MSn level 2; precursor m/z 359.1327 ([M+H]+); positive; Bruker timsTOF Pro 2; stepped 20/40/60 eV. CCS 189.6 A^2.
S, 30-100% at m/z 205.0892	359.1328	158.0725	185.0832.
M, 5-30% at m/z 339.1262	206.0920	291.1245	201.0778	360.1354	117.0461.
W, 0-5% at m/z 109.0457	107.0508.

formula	C18H16F2N4O2
smiles	Cc1nc(-c2cccc(NC(=O)Cc3ccccc3OC(F)F)c2)n[nH]1
name	2-[2-(difluoromethoxy)phenyl]-N-[3-(5-methyl-1H-1,2,4-triazol-3-yl)phenyl]acetamide
